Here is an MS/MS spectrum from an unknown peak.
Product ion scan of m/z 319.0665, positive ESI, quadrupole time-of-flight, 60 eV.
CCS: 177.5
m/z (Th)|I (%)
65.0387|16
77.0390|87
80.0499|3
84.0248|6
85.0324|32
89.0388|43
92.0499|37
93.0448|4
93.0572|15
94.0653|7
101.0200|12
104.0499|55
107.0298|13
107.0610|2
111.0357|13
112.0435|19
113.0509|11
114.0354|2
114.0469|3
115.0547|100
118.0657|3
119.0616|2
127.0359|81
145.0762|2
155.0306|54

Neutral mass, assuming [M+H]+: 319.0665 - 1.0073 = 318.0592 Da.
Formula: C14H11FN4O2S, +1.7 ppm, RDBE 11 (one of 77 candidates at 10 ppm).
Breaking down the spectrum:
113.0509 C5H6FN2+, loss of C9H6N2O2S
111.0357 C5H4FN2+, loss of C9H8N2O2S
93.0448 C5H5N2+, loss of C9H7FN2O2S
77.0390 C6H5+, loss of C8H7FN4O2S; phenyl
Formula C14H11FN4O2S - structure O=S(=O)(Nc1ccncc1F)c1cnn(-c2ccccc2)c1.
